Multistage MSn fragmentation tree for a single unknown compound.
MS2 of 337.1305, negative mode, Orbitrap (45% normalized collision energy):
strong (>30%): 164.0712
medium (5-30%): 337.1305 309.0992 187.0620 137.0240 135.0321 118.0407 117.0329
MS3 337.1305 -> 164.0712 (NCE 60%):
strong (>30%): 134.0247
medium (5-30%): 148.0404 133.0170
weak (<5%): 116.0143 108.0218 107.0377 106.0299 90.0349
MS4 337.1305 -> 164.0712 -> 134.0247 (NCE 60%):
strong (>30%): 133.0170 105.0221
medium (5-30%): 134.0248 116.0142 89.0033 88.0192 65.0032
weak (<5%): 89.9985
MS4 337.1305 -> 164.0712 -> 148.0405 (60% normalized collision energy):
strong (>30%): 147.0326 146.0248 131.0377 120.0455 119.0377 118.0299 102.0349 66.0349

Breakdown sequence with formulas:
C18H17N4O3- -(C9H7N3O)-> C9H10NO2- -(C2H6)-> C7H4NO2-
C18H17N4O3- -(C9H7N3O)-> C9H10NO2- -(CH4)-> C8H6NO2-
1. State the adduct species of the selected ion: [M-H]-
2. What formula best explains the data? C18H18N4O3
3. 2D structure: CCN(Cc1ccc2c(c1)OCCO2)C(=O)c1cnc2nc[nH]c2c1
